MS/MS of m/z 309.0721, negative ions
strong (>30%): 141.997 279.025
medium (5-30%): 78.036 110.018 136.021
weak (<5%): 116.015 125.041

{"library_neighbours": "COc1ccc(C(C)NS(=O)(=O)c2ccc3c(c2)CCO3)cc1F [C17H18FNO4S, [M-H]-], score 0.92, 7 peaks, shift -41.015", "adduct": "[M-H]-", "formula": "C14H15FN2O3S", "fragments": "279.025 C12H8FN2O3S-; 141.997 C5H4NO2S-; 125.041 C7H6FO-; 110.018 C6H3FO-", "rdbe": "8", "smiles": "COc1ccc(C(C)NS(=O)(=O)c2cccnc2)cc1F", "instrument": "Bruker timsTOF Pro 2", "collision_energy": "40 eV", "ccs": "166.8"}
